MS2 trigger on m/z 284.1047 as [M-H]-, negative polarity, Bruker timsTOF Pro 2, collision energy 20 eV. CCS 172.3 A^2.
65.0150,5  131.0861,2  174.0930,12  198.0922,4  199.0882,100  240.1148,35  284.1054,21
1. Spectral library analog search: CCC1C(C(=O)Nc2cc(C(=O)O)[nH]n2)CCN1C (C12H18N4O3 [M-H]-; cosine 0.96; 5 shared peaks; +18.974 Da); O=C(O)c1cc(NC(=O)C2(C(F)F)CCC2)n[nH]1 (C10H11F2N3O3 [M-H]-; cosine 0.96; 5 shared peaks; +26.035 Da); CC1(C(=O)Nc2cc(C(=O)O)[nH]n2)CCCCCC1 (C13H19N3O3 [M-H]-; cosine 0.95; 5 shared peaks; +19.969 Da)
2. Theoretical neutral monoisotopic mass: 285.1113
3. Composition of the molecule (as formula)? C15H15N3O3
4. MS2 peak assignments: 240.1148 C14H14N3O-; 174.0930 C11H12NO-; 65.0150 C3HN2-
5. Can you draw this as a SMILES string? c1c(C)cccc1C1CC1C(=O)Nc1cc(C(=O)O)[nH]n1
6. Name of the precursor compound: rac-3-[(1R,2R)-2-(3-methylphenyl)cyclopropaneamido]-1H-pyrazole-5-carboxylic acid
